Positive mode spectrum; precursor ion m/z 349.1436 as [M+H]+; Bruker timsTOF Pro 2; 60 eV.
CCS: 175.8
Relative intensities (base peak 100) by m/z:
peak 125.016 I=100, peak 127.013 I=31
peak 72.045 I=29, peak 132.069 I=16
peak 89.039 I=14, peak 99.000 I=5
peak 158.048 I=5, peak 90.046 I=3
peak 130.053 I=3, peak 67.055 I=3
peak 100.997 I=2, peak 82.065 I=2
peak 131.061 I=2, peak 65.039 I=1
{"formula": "C17H21ClN4O2", "smiles": "C1CN(C(=O)N(C)C)CCC1c1nc(Cc2ccc(Cl)cc2)no1"}
